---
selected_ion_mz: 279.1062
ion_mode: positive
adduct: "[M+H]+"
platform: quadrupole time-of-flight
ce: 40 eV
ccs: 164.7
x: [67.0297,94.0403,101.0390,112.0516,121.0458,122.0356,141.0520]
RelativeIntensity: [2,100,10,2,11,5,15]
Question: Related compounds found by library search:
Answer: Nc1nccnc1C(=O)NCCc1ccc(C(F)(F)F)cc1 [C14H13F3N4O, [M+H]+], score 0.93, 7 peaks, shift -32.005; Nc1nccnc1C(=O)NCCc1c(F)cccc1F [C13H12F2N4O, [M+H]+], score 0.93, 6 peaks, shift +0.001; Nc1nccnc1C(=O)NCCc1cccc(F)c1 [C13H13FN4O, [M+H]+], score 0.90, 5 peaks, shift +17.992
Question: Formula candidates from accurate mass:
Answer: C12H19FO4S (+0.4 ppm), C13H12F2N4O (+3.6 ppm), C9H17F3O6 (+4.3 ppm), C9H18ClF3N2O2 (-7.1 ppm), C12H22O3S2 (-7.6 ppm); 26 CHNOPSFCl formulas within 10 ppm
Question: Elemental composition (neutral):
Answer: C13H12F2N4O
Question: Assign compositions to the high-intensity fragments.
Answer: 141.0520 C8H7F2+, 122.0356 C5H4N3O+, 101.0390 C8H5+, 94.0403 C4H4N3+
Question: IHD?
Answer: 9
Question: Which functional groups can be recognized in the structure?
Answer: amide; benzene ring; aryl fluoride
Question: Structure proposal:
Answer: Nc1nccnc1C(=O)NCCc1cc(F)cc(F)c1
Question: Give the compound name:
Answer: 3-amino-N-[2-(3,5-difluorophenyl)ethyl]pyrazine-2-carboxamide
